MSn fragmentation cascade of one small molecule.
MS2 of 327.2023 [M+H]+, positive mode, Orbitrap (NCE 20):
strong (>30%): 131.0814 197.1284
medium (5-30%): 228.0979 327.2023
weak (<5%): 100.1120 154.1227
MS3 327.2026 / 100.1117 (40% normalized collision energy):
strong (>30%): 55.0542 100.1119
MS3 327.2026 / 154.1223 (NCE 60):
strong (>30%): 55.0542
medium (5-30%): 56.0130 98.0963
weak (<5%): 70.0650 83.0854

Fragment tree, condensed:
C15H27N4O4+, minus C9H13N3O4 gives C6H14N+
C15H27N4O4+, minus C6H11N3O3 gives C9H16NO+
formula: C15H26N4O4
smiles: NC(=O)C1CN(C(=O)NCCC(=O)N2CCCCCC2)CCO1
